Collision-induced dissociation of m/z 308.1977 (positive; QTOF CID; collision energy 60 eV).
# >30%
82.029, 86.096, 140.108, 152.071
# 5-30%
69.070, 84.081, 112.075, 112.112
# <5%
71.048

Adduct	[M+H]+
Neutral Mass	307.1896
Formula	C16H25N3O3
Fragments	152.071 C8H10NO2+, 140.108 C8H14NO+, 112.075 C6H10NO+, 86.096 C5H12N+, 82.029 C4H4NO+
Name	3-methyl-N-[3-oxo-3-(piperidin-1-yl)propyl]-5-(propan-2-yl)-1,2-oxazole-4-carboxamide
Smiles	C1CCCCN1C(=O)CCNC(=O)c1c(C)noc1C(C)C
